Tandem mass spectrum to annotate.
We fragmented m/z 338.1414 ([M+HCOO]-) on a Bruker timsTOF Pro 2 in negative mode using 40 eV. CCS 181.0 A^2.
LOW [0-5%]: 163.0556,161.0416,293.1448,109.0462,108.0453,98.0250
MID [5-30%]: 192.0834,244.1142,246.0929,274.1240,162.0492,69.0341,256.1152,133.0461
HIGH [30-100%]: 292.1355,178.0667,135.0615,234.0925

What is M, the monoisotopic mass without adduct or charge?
293.1427
Molecular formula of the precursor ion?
C17H21FNO5-
What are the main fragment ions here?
292.1355 C16H19FNO3-, 244.1142 C15H15FNO-, 192.0834 C11H11FNO-, 178.0667 C13H8N-, 135.0615 C9H8F-
So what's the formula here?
C16H20FNO3
Degrees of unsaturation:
7
functional_groups:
amide; alcohol; benzene ring; aryl fluoride
Record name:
2-(4-fluorophenyl)-N-[(4-hydroxyoxan-4-yl)methyl]cyclopropane-1-carboxamide
Assigned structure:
O=C(NCC1(O)CCOCC1)C1CC1c1ccc(F)cc1
